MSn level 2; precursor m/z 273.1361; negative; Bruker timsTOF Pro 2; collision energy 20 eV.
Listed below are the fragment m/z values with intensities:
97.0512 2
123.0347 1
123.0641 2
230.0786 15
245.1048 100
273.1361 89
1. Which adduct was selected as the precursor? [M-H]-
2. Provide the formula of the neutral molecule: C14H18N4O2
3. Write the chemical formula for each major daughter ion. 245.1048 C12H13N4O2-
4. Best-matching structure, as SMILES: O=C(NCc1nncn1CC)C(OC)c1ccccc1
5. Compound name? N-[(4-ethyl-4H-1,2,4-triazol-3-yl)methyl]-2-methoxy-2-phenylacetamide
